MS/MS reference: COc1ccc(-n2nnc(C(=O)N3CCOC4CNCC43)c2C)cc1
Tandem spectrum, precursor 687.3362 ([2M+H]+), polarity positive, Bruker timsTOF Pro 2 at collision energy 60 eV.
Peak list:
strong (>30%): 188.071 190.088 344.171
medium (5-30%): 111.056 155.082 160.076 162.092 165.103 188.108 193.097 287.140
Collision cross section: 264.0
